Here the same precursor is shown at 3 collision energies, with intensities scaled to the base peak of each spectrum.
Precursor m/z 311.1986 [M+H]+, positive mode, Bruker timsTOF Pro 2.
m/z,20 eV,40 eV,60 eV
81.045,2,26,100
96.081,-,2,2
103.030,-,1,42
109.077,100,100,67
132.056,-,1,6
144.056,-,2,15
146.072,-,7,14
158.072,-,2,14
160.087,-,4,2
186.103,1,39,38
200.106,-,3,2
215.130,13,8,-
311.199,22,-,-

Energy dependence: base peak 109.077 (C6H9N2+) at low CE -> 81.045 (C4H5N2+) at high CE.
FRAGMENTS: 215.130 C12H15N4+; 186.103 C11H12N3+; 158.072 C9H8N3+; 146.072 C8H8N3+; 144.056 C8H6N3+; 109.077 C6H9N2+; 103.030 C6H3N2+; 81.045 C4H5N2+
FORMULA: C17H22N6
SMILES: CCn1ccnc1CN1CCN(c2ccc(C#N)cn2)CC1C
NAME: 6-{4-[(1-ethyl-1H-imidazol-2-yl)methyl]-3-methylpiperazin-1-yl}pyridine-3-carbonitrile
